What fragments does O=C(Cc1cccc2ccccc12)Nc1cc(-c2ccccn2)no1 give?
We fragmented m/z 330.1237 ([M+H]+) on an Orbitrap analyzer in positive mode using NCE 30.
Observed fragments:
strong (>30%): 162.0657 145.0392 96.0439
medium (5-30%): 121.0391 330.1249 141.0694 119.0599
weak (<5%): 120.0551 163.0498 107.0599 186.0907 135.0548 78.0338
